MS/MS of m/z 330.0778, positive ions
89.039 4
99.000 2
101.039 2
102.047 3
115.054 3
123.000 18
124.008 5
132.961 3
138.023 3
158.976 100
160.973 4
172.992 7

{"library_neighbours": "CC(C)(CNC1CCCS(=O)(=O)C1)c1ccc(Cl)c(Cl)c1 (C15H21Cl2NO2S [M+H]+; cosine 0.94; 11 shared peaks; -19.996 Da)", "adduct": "[M+H]+", "formula": "C14H17Cl2N3O2", "precursor_ion": "C14H18Cl2N3O2+", "fragments": "172.992 C8H7Cl2+; 158.976 C7H5Cl2+; 123.000 C7H4Cl+", "smiles": "COCCC(NCc1noc(C)n1)c1ccc(Cl)c(Cl)c1", "instrument": "Bruker timsTOF Pro 2", "collision_energy": "60 eV", "ccs": "175.0"}
